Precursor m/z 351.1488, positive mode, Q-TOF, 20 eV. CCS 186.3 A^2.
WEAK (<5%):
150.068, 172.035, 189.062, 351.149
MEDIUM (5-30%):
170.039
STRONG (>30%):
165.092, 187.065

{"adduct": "[M+H]+", "neutral_mass": "350.1413", "precursor_ion": "C16H23N4O3S+", "fragments": "187.065 C6H11N4OS+; 170.039 C6H8N3OS+; 165.092 C10H13O2+", "formula": "C16H22N4O3S", "rdbe": "8", "groups": "amide, methoxy, thioether, benzene ring", "smiles": "COc1ccc(OC)c(C(C)NC(=O)C(C)Sc2nncn2C)c1"}
